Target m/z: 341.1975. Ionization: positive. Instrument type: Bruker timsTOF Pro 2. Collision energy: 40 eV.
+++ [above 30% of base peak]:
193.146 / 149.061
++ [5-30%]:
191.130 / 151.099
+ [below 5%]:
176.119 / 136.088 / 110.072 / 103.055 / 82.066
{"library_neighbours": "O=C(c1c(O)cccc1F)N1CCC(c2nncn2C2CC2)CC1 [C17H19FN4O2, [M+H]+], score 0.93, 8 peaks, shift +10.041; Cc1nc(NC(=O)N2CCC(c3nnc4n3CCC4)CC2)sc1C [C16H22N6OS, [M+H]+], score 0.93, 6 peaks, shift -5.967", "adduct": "[M+H]+", "formula": "C19H24N4O2", "precursor_ion": "C19H25N4O2+", "fragments": "193.146 C10H17N4+; 191.130 C10H15N4+; 176.119 C10H14N3+; 151.099 C7H11N4+; 149.061 C9H9O2+", "smiles": "CCc1ccc(O)c(C(=O)N2CCC(c3nncn3C3CC3)CC2)c1"}
